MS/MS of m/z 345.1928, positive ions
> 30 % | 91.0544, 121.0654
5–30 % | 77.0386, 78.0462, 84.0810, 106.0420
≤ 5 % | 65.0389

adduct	[M+H]+
neutral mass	344.1848
formula	C18H24N4O3
fragments	121.0654 C8H9O+, 91.0544 C7H7+, 84.0810 C5H10N+, 78.0462 C6H6+, 77.0386 C6H5+
rdbe	9
smiles	COc1cccc(COC(C)C(=O)N2CCCC(n3cncn3)C2)c1
instrument	Bruker timsTOF Pro 2
collision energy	60 eV
ccs	173.4
